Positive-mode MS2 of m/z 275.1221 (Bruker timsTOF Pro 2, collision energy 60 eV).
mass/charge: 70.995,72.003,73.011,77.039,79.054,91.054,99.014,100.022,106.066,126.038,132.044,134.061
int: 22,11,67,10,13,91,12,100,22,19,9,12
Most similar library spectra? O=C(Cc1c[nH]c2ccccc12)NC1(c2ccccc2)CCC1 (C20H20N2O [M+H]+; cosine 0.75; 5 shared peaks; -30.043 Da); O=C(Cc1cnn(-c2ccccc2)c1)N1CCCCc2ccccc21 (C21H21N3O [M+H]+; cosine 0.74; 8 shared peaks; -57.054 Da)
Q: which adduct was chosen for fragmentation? [M+H]+
Determine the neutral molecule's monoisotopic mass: 274.1140
Formula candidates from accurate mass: C10H13F3N6 (-2.0 ppm), C15H18N2OS (+3.1 ppm), C12H16F2N2O3 (+7.0 ppm); 26 CHNOPSFCl formulas within 10 ppm
Formula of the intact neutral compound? C15H18N2OS
Fragment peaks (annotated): 106.066 C7H8N+; 100.022 C4H6NS+; 99.014 C4H5NS+; 91.054 C7H7+; 79.054 C6H7+
Which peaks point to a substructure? 77.039 = phenyl
RDBE: 8
Enter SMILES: Cc1ccccc1N(C(=O)c1scnc1C)C(C)C
